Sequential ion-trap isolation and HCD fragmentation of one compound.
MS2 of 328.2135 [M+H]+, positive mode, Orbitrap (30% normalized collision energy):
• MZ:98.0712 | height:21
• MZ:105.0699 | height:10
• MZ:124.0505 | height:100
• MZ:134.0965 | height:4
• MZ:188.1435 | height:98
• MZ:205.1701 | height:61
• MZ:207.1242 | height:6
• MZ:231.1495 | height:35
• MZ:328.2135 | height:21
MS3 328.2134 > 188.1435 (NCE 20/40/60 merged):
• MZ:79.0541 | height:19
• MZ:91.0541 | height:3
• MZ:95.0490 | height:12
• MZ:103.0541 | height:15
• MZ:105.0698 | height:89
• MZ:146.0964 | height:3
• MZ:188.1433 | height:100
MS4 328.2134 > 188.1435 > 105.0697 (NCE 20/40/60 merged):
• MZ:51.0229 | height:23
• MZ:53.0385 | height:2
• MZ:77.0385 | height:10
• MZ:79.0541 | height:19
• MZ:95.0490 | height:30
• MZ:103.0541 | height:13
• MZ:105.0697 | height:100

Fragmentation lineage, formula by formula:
C18H26N5O+ -(C5H8N4O)-> C13H18N+ -(C5H9N)-> C8H9+
formula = C18H25N5O
smiles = Cn1ccc(NC(=O)NC2CCN(CCc3ccccc3)CC2)n1
